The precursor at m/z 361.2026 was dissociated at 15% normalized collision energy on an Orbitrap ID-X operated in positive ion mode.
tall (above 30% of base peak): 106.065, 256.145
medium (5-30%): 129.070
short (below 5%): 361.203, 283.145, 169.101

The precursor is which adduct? [M+H]+. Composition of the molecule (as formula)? C22H24N4O. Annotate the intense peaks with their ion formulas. 256.145 C15H18N3O+, 129.070 C10H9+, 106.065 C7H8N+. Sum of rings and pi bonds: 13. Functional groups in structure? amide; benzene ring; pyridine; pyrazole. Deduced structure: Cc1ccccc1C1(C(=O)Nc2ccn(CCc3ccncc3)n2)CCC1.
